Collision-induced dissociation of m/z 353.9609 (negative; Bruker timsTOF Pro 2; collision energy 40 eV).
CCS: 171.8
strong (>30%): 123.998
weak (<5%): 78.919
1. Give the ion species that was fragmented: [M-H]-
2. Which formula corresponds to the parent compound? C14H11BrFNO2S
3. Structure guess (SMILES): Brc1ccc(C(Sc2ccc(O)cc2)C(N)=O)c(F)c1
4. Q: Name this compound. 2-(4-bromo-2-fluorophenyl)-2-[(4-hydroxyphenyl)sulfanyl]acetamide
